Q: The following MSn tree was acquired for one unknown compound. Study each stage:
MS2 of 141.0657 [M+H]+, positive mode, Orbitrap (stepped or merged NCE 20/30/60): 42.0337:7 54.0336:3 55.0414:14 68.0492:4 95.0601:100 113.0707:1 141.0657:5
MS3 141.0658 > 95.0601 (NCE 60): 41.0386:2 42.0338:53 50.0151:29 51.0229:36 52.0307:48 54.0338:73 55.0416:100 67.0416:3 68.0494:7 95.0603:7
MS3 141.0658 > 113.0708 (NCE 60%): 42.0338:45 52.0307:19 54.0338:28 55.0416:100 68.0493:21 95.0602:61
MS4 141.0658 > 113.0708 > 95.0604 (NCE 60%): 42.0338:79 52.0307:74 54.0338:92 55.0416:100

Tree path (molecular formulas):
C6H9N2O2+ -(CH2O2)-> C5H7N2+
C6H9N2O2+ -(CO)-> C5H9N2O+ -(H2O)-> C5H7N2+
formula	C6H8N2O2
smiles	Cn1ccc(CC(=O)O)n1
